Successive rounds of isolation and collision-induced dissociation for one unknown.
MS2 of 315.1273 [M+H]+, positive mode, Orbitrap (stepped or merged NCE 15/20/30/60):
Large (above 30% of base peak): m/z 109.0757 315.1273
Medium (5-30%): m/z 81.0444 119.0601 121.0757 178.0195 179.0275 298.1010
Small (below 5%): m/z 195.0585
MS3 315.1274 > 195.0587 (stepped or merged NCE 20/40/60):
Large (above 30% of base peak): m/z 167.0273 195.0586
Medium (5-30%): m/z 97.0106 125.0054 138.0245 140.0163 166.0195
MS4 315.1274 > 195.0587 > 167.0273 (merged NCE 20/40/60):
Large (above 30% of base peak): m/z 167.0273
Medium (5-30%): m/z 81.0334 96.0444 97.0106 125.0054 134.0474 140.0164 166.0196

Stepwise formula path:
C16H19N4OS+ -(C7H8N2)-> C9H11N2OS+ -(C2H4)-> C7H7N2OS+
1. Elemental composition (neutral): C16H18N4OS
2. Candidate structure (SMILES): CCOc1ccc2nc(N3CC(Cn4ccnc4)C3)sc2c1
